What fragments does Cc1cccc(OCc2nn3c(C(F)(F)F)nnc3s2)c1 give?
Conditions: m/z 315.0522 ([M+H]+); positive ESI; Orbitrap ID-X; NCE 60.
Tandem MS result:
less abundant [5–30 %]: 178.996	112.966	109.065 [C7H9O+]. abundant [> 30 %]: 199.002	180.992	108.057	91.054 [C7H7+]	45.033.
